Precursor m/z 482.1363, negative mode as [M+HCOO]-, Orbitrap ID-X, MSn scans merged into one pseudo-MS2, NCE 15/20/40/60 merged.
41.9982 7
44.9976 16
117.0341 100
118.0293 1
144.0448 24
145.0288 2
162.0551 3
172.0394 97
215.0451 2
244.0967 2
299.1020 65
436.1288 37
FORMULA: C23H20FN3O5
PRECURSOR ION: C24H21FN3O7-
FRAGMENTS: 41.9982 CNO-
SMILES: c12oc3ccccc3c1n(CC(=O)NCC1CCCO1)c(=O)n(-c1ccc(F)cc1)c2=O
